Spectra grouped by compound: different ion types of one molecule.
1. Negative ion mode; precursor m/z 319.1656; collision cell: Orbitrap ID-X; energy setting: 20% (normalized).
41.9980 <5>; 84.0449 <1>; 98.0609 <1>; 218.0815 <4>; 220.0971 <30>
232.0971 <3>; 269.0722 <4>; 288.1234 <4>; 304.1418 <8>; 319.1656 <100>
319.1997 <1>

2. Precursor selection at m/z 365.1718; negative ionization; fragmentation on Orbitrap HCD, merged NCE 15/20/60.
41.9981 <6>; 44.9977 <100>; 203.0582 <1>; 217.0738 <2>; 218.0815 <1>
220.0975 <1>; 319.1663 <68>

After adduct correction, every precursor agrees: 320.1729 from 319.1656 as [M-H]-; 320.1736 from 365.1718 as [M+HCOO]-.
Q: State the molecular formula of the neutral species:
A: C17H24N2O4
Q: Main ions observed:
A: from the [M-H]- precursor, 304.1418 C16H20N2O4-, 288.1234 C16H18NO4-, 220.0971 C12H14NO3-, 218.0815 C12H12NO3-, 41.9980 CNO-
Q: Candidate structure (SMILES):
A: C=CCc1cc(C(=O)NCCCC(=O)NC)cc(OC)c1OC
